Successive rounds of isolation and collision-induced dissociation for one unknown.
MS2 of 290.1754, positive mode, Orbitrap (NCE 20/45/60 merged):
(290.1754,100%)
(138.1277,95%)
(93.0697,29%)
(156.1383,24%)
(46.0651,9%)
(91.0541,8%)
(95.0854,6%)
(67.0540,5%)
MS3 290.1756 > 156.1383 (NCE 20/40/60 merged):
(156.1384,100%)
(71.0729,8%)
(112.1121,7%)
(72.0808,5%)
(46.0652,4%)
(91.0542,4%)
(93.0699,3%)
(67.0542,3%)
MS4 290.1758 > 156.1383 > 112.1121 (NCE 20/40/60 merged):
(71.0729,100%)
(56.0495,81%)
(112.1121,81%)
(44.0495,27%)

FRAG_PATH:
C17H24NO3+ -(C8H6O2)-> C9H18NO+ -(C2H4O)-> C7H14N+
What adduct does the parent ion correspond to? [M]+. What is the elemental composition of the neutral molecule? C17H24NO3+. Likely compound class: Tropane alkaloids. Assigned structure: C[N+]1(C)C2CCC1CC(OC(=O)C(O)c1ccccc1)C2. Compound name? Methylhomatropine.
